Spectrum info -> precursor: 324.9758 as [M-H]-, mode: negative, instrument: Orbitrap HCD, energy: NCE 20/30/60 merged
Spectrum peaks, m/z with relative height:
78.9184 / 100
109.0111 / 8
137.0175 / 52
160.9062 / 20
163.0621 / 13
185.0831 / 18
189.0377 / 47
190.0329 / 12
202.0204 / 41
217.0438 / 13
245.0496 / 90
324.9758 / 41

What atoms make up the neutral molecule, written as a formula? C11H11BrN4OS
Annotate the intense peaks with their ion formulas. 245.0496 C11H9N4OS-; 163.0621 C7H7N4O-; 160.9062 C4H2BrS-; 137.0175 C6H5N2S-; 78.9184 Br-
Diagnostic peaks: 78.9184 = bromide
Structure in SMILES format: CC(=NNC(=O)c1cc(C)[nH]n1)c1ccc(Br)s1
